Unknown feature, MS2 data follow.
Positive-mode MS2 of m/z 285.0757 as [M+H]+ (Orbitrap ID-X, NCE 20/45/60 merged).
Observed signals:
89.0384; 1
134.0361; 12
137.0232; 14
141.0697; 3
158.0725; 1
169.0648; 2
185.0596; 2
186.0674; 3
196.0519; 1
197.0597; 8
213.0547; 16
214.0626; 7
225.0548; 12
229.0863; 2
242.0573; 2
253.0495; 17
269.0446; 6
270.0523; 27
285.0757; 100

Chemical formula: C16H12O5. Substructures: phenol, methoxy, benzene ring. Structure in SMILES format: COc1cc(-c2coc3cc(O)ccc3c2=O)ccc1O. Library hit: 3'-Methoxydaidzein.
